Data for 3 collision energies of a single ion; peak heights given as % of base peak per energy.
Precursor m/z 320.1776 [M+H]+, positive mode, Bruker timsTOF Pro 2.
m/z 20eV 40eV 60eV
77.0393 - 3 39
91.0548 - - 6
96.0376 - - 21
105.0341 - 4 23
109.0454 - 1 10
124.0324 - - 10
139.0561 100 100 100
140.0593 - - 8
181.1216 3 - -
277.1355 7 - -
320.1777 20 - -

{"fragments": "139.0561 C8H8FO+; 109.0454 C7H6F+; 96.0376 C6H5F+", "formula": "C17H22FN3O2", "smiles": "COc1ccc(CN2CCOCC2c2c(C)n[nH]c2C)cc1F", "name": "3-(3,5-dimethyl-1H-pyrazol-4-yl)-4-[(3-fluoro-4-methoxyphenyl)methyl]morpholine"}
